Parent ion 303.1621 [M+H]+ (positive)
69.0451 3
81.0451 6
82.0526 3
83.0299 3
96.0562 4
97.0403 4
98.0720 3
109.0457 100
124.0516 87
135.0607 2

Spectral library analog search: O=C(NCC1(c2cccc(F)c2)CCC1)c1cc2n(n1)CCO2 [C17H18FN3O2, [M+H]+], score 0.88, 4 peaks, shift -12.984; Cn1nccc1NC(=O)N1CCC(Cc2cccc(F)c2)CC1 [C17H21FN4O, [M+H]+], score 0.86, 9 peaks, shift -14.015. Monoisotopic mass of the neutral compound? 302.1543. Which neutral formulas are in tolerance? C8H21ClF2N8 (+0.8 ppm), C16H19FN4O (+1.8 ppm), C13H25F3O2S (+6.9 ppm); 25 CHNOPSFCl formulas within 10 ppm. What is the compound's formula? C16H19FN4O. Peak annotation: 124.0516 C5H6N3O+, 109.0457 C7H6F+, 96.0562 C4H6N3+, 82.0526 C4H6N2+, 81.0451 C4H5N2+. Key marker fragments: 109.0457 = fluorobenzyl. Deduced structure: Cn1cc(NC(=O)NC(c2ccc(F)cc2)C2CCC2)cn1. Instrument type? Bruker timsTOF Pro 2. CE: 40 eV. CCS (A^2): 178.4.
